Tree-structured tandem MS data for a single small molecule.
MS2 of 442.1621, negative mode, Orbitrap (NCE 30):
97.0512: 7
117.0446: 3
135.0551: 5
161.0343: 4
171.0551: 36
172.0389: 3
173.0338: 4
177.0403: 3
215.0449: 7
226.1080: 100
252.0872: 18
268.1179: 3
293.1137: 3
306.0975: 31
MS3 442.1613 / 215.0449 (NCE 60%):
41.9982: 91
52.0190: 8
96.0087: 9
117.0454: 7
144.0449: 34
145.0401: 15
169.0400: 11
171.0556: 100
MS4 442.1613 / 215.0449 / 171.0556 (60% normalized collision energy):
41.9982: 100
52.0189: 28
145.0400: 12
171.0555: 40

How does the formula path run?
C23H20N7O3-, minus C14H15N2O gives C9H5N5O2-, minus CO2 gives C8H5N5-
Adduct	[M-H]-
Formula	C23H21N7O3
Smiles	O=C(CC1NC(=O)c2ccccc2NC1=O)Nc1n[nH]c(CCc2c[nH]c3ccccc23)n1
